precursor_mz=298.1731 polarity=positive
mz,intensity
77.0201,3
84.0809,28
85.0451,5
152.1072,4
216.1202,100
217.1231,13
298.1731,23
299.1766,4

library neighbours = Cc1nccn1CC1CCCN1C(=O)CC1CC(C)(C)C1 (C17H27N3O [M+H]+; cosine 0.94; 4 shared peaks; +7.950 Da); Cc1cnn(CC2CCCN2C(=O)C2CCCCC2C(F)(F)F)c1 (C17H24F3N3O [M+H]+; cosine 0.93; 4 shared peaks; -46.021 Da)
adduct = [M+H]+
formula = C15H21F2N3O
precursor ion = C15H22F2N3O+
fragments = 216.1202 C11H16F2NO+, 152.1072 C9H14NO+, 85.0451 C5H6F+, 84.0809 C5H10N+, 77.0201 C3H3F2+
smiles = Cc1nccn1CC1CCCN1C(=O)CC1CC(F)(F)C1
instrument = Bruker timsTOF Pro 2
collision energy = stepped 20/40/60 eV
ccs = 167.2
